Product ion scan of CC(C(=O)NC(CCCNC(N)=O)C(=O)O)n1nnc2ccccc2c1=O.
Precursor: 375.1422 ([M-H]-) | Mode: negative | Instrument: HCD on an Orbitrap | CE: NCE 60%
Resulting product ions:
Strong (above 30% of base peak): 131.0815	131.0365	41.9979 | Medium (5-30%): 174.0547	146.0599	146.0347	130.0651	120.0444	118.0288	114.0550	90.0340	83.0606	59.0244 | Weak (below 5%): 144.0444	132.0317	119.0493	113.0348	85.0763	54.0342
